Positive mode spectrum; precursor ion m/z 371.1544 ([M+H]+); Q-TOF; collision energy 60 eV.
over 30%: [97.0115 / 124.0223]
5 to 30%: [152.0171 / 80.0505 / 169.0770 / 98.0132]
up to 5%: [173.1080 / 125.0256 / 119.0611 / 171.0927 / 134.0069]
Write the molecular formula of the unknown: C19H22N4O2S
Structural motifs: amide, aniline nitrogen, benzene ring, piperidine, thiazole
Structure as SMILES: NC(=O)C1CCN(c2ccccc2NC(=O)c2scnc2C2CC2)CC1
